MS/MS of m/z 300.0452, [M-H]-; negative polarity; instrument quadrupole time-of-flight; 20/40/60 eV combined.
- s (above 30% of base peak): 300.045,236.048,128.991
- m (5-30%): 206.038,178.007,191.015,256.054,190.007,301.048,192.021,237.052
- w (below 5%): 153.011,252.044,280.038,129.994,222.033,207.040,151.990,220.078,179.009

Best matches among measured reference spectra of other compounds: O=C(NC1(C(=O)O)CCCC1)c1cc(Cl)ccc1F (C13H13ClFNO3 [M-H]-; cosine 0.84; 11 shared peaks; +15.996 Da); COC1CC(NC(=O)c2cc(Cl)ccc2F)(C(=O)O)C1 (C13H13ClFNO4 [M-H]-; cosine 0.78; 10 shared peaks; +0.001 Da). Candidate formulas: C13H13ClFNO4 (+2.5 ppm), C17H7F4N (+3.4 ppm), C9H18Cl2N3O2P (+3.7 ppm), C7H14ClFN5O3P (+6.0 ppm), C8H11ClF3N5O2 (-9.5 ppm); 54 CHNOPSFCl formulas within 10 ppm. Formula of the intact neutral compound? C13H13ClFNO4. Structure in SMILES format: O=C(NC1(C(=O)O)CCOCC1)c1cc(Cl)ccc1F.
